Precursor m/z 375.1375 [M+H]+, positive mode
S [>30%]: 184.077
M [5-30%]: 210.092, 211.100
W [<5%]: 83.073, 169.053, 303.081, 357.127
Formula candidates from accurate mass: C19H22N2O4S (+0.5 ppm), C11H18N8O7 (+1.0 ppm), C13H22ClF3N4O3 (-8.1 ppm), C12H23FN2O10 (-9.2 ppm); 114 CHNOPSFCl formulas within 10 ppm. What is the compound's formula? C19H22N2O4S. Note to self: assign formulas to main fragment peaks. 210.092 C14H12NO+. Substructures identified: amide, alcohol, sulfonamide, benzene ring, piperidine. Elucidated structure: CN(C(=O)c1cccc(S(=O)(=O)N2CCCC(O)C2)c1)c1ccccc1. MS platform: Bruker timsTOF Pro 2. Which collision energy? 40 eV. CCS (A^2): 185.0.
